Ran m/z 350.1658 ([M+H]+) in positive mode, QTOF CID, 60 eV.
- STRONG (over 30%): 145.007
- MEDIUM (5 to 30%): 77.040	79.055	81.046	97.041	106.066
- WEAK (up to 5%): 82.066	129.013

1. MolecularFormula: C16H23N5O2S
2. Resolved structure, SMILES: Cc1ccc(CNC2CCN(S(=O)(=O)c3cnn(C)c3)CC2)nc1
